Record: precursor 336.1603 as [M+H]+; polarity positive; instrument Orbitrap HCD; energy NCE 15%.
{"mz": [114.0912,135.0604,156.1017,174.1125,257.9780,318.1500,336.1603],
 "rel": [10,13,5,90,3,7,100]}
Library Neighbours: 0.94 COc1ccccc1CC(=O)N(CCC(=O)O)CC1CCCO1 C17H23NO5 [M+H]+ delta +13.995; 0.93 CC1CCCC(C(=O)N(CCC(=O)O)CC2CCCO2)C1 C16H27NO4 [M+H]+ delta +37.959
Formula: C18H22FNO4
Neutral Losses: H2O (water) to 318.1500
Smiles: O=C(O)CCN(CC1CCCO1)C(=O)C1CCc2cc(F)ccc21
Name: 3-[1-(5-fluoro-2,3-dihydro-1H-inden-1-yl)-N-[(oxolan-2-yl)methyl]formamido]propanoic acid
